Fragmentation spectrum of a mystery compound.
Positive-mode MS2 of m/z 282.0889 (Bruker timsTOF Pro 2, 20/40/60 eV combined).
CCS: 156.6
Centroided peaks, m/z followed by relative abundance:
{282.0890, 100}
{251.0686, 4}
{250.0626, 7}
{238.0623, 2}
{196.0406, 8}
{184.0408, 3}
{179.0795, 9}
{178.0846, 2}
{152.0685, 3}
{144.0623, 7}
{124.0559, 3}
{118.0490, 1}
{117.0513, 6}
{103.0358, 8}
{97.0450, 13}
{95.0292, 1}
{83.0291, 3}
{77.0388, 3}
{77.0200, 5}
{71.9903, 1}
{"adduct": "[M+H]+", "formula": "C10H14F3N3OS", "smiles": "COCc1nnc(N2CCC(C(F)(F)F)CC2)s1"}
